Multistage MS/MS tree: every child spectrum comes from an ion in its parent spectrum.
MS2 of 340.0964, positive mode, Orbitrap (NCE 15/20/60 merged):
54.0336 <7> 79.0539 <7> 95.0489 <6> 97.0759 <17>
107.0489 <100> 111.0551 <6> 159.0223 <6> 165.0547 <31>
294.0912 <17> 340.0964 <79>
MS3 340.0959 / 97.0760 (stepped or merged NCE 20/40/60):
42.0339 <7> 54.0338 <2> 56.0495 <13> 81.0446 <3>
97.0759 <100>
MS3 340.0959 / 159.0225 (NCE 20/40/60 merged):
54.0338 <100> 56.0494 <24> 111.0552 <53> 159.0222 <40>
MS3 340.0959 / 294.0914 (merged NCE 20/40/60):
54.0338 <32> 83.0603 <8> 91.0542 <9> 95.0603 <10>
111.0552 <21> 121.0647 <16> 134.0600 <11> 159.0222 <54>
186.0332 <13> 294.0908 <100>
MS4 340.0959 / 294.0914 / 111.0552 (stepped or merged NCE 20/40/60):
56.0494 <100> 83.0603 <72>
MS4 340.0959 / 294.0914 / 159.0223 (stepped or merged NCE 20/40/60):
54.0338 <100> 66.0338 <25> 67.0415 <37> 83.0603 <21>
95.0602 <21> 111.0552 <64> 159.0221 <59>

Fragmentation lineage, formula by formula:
C14H18N3O5S+, minus C9H9NO5S gives C5H9N2+
C14H18N3O5S+, minus C9H11NO3 gives C5H7N2O2S+
C14H18N3O5S+, minus CH2O2 gives C13H16N3O3S+, minus C8H9NO gives C5H7N2O2S+
adduct: [M+H]+
formula: C14H17N3O5S
smiles: Cc1cnn(C)c1S(=O)(=O)NCc1cccc(OCC(=O)O)c1
